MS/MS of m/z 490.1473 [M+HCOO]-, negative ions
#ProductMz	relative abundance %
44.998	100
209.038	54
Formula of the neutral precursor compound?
C22H27N3O3S2
Precursor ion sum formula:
C23H28N3O5S2-
Groups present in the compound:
amide, aniline nitrogen, sulfonamide, thioether, benzene ring
Q: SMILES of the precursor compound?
CC(C)Sc1ccc(CC(=O)NCCN2c3ccccc3N(C3CC3)S2(=O)=O)cc1
Instrument:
Orbitrap ID-X
Which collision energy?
stepped or merged NCE 15/20/60
